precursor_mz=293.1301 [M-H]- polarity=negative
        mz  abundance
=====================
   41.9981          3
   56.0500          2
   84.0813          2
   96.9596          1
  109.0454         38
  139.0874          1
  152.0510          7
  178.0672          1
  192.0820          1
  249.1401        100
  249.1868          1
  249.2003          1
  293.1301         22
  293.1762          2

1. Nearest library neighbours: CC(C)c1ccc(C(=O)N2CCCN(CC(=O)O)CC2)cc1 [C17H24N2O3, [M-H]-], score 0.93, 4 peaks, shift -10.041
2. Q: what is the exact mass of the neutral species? 294.1380
3. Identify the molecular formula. C15H19FN2O3
4. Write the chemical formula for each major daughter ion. 249.1401 C14H18FN2O-; 109.0454 C7H6F-
5. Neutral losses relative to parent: CO2 (carbon dioxide) to 249.1401
6. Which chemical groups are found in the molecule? carboxylic acid, amide, tertiary amine, benzene ring, aryl fluoride
7. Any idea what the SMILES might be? Cc1cc(C(=O)N2CCCN(CC(=O)O)CC2)ccc1F
8. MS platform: Orbitrap ID-X
9. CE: NCE 30
